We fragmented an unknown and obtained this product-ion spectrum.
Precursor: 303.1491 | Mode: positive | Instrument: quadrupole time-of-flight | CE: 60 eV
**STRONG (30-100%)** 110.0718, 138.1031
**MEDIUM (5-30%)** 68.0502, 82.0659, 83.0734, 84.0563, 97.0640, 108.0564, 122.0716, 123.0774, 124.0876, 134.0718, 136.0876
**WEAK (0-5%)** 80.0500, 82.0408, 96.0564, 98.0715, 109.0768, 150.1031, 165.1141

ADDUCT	[M+H]+
FORMULA	C12H22N4O3S
SMILES	COC(C)CS(=O)(=O)N1CCCC(c2nncn2C)C1
